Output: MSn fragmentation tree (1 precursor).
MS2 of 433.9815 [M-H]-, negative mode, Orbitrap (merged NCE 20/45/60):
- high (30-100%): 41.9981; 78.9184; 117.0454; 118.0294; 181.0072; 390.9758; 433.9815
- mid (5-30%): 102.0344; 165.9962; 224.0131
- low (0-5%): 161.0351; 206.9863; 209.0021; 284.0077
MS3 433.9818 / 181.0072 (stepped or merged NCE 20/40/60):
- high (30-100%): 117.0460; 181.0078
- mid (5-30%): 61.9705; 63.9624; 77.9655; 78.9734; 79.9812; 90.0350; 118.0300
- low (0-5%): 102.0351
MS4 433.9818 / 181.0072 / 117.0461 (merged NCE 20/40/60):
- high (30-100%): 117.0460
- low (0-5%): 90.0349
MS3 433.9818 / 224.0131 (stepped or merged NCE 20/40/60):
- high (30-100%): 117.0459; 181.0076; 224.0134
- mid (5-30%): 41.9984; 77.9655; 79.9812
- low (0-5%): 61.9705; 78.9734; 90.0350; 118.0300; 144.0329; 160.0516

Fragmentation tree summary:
C17H13BrN3O4S-, minus C10H8BrNO2 gives C7H5N2O2S-, minus O2S gives C7H5N2-
C17H13BrN3O4S-, minus C9H7BrO gives C8H6N3O3S-
formula	C17H14BrN3O4S
smiles	Cc1cc(Br)ccc1CC(=O)NS(=O)(=O)c1cccc(-c2nnco2)c1
